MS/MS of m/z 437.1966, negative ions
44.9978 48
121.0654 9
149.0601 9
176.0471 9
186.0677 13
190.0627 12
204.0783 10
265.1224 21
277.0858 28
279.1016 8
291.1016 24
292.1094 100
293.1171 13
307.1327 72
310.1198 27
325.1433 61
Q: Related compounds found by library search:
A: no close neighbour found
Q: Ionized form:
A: [M+HCOO]-
Q: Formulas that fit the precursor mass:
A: C16H30FN4O4P (-1.2 ppm), C18H28N6O2S (-2.7 ppm), C18H30F6S (+2.9 ppm), C22H29FO5 (-3.8 ppm), C26H24N4 (-4.3 ppm); 41 CHNOPSFCl formulas within 5 ppm
Q: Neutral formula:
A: C22H29FO5
Q: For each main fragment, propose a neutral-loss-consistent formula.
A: 325.1433 C20H21O4-, 310.1198 C19H18O4-, 307.1327 C20H19O3-, 292.1094 C19H16O3-, 186.0677 C12H10O2-
Q: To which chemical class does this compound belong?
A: Lipids and lipid-like molecules > Steroids and steroid derivatives > Hydroxysteroids
Q: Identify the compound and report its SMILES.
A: CC1CC2C3CCC4=CC(=O)C=CC4(C)C3(F)C(O)CC2(C)C1(O)C(=O)CO
Q: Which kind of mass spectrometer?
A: Orbitrap ID-X
Q: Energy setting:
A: NCE 60%
